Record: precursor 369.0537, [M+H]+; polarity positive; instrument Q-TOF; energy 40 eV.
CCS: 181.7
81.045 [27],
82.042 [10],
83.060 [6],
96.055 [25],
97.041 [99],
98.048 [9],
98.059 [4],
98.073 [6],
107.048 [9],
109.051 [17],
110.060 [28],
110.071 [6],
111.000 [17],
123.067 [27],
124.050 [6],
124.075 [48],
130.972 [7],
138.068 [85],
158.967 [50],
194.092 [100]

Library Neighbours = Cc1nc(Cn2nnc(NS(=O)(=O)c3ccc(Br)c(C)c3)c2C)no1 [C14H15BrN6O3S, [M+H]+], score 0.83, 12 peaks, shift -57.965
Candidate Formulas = C13H13ClN6O3S (+1.6 ppm), C10H11ClF6N4O2 (-2.9 ppm), C12H18FN2O4PS2 (+9.4 ppm); 178 CHNOPSFCl formulas within 10 ppm
Formula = C13H13ClN6O3S
Groups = sulfonamide; benzene ring; aryl chloride
Smiles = n1nn(Cc2noc(C)n2)c(C)c1NS(=O)(=O)c1ccc(Cl)cc1
Name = 4-chloro-N-{5-methyl-1-[(5-methyl-1,2,4-oxadiazol-3-yl)methyl]-1H-1,2,3-triazol-4-yl}benzene-1-sulfonamide
